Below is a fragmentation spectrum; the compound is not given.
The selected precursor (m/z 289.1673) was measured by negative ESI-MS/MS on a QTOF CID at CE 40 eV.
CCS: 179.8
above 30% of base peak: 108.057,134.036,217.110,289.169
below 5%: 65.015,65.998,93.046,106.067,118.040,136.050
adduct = [M-H]-
formula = C15H22N4O2
smiles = CCOC1CC2(CCN(C(=O)Nc3ccnnc3C)C2)C1
name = 2-ethoxy-N-(3-methylpyridazin-4-yl)-6-azaspiro[3.4]octane-6-carboxamide
